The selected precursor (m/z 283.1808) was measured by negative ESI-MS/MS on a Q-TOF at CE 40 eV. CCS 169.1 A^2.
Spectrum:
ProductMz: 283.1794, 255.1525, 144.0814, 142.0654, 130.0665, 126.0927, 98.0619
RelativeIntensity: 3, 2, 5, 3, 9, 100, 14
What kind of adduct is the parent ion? [M-H]-. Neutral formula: C18H24N2O. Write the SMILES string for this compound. CCC1(C(=O)NCCc2c[nH]c3cccc(C)c23)CCC1.
